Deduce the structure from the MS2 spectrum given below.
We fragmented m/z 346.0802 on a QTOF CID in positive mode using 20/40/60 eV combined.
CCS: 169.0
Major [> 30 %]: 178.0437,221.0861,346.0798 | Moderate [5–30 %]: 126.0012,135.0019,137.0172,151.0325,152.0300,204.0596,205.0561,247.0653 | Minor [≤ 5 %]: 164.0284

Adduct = [M+H]+
Neutral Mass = 345.0718
Formula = C15H15N5OS2
Smiles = O=C(Nc1ccsc1)N1CCN(c2ncnc3sccc23)CC1
Name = 4-{thieno[2,3-d]pyrimidin-4-yl}-N-(thiophen-3-yl)piperazine-1-carboxamide
